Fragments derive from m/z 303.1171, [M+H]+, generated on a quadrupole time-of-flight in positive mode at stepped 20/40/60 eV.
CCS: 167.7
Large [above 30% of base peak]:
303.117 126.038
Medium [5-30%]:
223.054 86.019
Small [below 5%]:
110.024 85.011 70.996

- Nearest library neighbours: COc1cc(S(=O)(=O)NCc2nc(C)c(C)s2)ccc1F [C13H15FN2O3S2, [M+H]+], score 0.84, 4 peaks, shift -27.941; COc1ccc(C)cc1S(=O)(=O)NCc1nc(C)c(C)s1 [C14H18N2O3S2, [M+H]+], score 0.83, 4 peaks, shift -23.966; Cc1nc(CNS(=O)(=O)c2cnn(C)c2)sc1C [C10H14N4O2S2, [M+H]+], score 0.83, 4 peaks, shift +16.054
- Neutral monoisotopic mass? 302.1089
- Which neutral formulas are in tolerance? C11H21F2O5P (+1.2 ppm), C14H12F2N6 (+2.2 ppm), C16H18N2O2S (+3.1 ppm); 48 CHNOPSFCl formulas within 10 ppm
- Neutral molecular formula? C16H18N2O2S
- Fragment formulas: 223.054 C10H11N2O2S+, 126.038 C6H8NS+, 110.024 C5H4NO2+
- Which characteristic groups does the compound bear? imide; thiazole
- Canonical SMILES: C1CC2C=CC1C1C(=O)N(Cc3nc(C)c(C)s3)C(=O)C21
